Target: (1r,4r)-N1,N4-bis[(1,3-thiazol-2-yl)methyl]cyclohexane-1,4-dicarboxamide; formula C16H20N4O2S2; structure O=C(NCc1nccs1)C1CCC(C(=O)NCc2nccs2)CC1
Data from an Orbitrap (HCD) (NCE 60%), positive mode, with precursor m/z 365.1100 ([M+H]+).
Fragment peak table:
strong	81.070, 98.006, 115.033
medium	79.054, 116.017
weak	86.006
